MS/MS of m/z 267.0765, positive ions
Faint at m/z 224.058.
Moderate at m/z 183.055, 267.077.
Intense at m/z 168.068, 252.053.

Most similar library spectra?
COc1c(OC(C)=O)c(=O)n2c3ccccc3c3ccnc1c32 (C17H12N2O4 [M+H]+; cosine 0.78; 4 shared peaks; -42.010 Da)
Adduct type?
[M+H]+
Proposed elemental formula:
C15H10N2O3
Product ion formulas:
252.053 C14H8N2O3+
Any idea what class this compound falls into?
Alkaloids and derivatives > Indolonaphthyridine alkaloids
Biosynthetic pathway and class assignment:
Alkaloids > Tryptophan alkaloids
Please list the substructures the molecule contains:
methoxy, benzene ring, pyridine, indole
Name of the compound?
Nigakinone
Structural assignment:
Oc1c(OC)c2nccc3c4ccccc4n(c1=O)c23
Typical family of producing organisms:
Simaroubaceae
Instrument:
Orbitrap ID-X
Collision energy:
NCE 45%
